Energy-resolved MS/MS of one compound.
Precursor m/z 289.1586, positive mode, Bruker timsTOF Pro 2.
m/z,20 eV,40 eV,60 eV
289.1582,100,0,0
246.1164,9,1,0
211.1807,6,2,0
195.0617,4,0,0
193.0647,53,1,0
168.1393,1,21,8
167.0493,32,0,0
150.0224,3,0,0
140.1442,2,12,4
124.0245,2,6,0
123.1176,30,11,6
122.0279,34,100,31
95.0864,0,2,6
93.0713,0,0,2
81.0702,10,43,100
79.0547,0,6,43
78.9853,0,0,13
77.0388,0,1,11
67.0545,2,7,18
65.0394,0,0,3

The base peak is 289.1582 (C13H25N2O3S+) when the collision energy is low and 81.0702 (C6H9+) when it is high.
Precursor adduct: [M+H]+
What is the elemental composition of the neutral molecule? C13H24N2O3S
SMILES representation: CC1CC2CCCCC2N1C(=O)CN(C)S(C)(=O)=O
